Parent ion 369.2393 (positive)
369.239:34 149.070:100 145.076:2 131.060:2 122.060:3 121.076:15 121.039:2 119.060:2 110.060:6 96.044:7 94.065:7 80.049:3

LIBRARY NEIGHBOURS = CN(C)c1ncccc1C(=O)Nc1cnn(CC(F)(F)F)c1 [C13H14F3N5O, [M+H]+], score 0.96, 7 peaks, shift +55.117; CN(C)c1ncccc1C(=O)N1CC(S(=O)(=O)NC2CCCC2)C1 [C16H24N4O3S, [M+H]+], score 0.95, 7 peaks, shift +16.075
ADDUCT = [M+H]+
FORMULA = C20H28N6O
RDBE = 10
SMILES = Cc1cc(N2CCN(C(=O)c3cccnc3N(C)C)CC2)nc(C(C)C)n1
INSTRUMENT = Orbitrap ID-X
COLLISION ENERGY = merged NCE 20/30/60
